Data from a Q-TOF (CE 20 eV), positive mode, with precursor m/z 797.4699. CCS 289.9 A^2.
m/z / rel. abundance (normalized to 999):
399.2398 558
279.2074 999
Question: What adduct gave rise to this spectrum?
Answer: [2M+H]+
Question: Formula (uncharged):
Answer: C22H30N4O3
Question: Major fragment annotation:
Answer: 399.2398 C22H31N4O3+, 279.2074 C16H27N2O2+
Question: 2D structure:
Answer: CC(=O)N1CCC(CCC(=O)NC2CCC(Oc3ccc(C#N)cn3)CC2)CC1
